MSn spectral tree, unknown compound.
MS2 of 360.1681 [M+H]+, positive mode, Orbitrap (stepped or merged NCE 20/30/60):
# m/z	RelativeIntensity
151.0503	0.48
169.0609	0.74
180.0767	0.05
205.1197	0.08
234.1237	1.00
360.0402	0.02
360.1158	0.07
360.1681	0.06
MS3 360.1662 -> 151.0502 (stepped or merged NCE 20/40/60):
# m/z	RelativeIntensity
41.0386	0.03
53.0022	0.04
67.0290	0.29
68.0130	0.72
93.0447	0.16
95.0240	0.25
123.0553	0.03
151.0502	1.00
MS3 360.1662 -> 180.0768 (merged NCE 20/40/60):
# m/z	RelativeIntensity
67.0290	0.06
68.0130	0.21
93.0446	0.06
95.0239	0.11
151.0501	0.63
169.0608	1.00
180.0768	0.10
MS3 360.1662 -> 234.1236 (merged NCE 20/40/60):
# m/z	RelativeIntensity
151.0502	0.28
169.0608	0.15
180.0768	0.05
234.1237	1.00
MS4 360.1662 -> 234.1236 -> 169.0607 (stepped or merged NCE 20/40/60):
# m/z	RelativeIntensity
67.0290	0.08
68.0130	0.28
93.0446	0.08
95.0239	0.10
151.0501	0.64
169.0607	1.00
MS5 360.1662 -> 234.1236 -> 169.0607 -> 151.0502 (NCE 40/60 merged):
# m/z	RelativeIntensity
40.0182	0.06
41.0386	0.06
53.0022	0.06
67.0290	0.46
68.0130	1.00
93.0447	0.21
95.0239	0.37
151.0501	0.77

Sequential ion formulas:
C17H22N5O4+ -(C10H15N3O2)-> C7H7N2O2+
C17H22N5O4+ -(C9H12N2O2)-> C8H10N3O2+
C17H22N5O4+ -(C5H6N2O2)-> C12H16N3O2+
Q: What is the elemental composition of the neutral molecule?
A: C17H21N5O4
Q: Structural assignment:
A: COc1cncc(OC2CCCN(C(=O)c3cc4n(n3)CCCO4)C2)n1
